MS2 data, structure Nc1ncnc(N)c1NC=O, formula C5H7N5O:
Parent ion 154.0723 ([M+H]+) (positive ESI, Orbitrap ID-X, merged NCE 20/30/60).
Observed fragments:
(45.0447, 184)  (55.0290, 326)  (67.0290, 37)
(82.0399, 164)  (92.0242, 44)(C4H2N3+)  (99.0665, 52)
(109.0508, 145)(C4H5N4+)  (110.0349, 37)  (119.0353, 89)(C5H3N4+)
(126.0774, 1000)(C4H8N5+)  (136.0619, 269)(C5H6N5+)  (137.0459, 54)(C5H5N4O+)
(154.0726, 748)(C5H8N5O+)
